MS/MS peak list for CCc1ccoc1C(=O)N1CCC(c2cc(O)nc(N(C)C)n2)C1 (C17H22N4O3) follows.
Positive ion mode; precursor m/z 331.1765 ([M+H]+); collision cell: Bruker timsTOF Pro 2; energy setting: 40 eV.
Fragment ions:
**S >30%** 123.0447
**M 5-30%** 192.1141,235.1198
**W <5%** 95.0496,122.0608,180.1135
